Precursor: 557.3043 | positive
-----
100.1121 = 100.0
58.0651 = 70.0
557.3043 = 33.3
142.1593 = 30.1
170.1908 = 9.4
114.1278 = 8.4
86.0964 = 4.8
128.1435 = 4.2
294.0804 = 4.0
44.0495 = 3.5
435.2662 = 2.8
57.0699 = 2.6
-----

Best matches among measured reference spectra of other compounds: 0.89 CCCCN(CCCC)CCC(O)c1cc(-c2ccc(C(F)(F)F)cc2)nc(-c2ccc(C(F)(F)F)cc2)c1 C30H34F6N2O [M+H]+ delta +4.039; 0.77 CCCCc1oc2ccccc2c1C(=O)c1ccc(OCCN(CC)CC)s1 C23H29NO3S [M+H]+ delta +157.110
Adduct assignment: [M+H]+
Possible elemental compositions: C31H44N2O5S (-0.1 ppm), C24H44N8O3S2 (-1.4 ppm), C25H50Cl2N4O3S (-1.9 ppm), C26H39F3N6O4 (-2.6 ppm); 135 CHNOPSFCl formulas within 5 ppm
Identify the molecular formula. C31H44N2O5S
Major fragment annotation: 170.1908 C11H24N+, 142.1593 C9H20N+, 100.1121 C6H14N+
Annotated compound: Dronedarone
Proposed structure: CCCCc1oc2ccc(NS(C)(=O)=O)cc2c1C(=O)c1ccc(OCCCN(CCCC)CCCC)cc1
MS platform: Orbitrap ID-X
CE: NCE 20/45/60 merged
